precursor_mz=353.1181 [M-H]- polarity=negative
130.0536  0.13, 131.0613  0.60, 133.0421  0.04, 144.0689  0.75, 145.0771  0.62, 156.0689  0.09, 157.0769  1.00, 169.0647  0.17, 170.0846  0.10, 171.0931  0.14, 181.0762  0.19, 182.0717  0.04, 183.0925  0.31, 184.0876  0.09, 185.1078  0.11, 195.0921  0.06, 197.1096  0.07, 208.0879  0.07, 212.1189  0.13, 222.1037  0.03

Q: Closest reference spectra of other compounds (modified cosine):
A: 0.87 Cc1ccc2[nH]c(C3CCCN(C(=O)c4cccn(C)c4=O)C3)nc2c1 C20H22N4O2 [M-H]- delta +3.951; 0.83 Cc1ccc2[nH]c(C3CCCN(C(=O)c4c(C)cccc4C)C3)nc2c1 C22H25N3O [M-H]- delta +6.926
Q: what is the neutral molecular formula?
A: C19H19ClN4O
Q: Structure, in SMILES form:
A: Cc1ccc2[nH]c(C3CCCN(C(=O)c4ccncc4Cl)C3)nc2c1
Q: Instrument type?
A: Bruker timsTOF Pro 2
Q: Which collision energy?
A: 60 eV
Q: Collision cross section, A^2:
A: 181.7
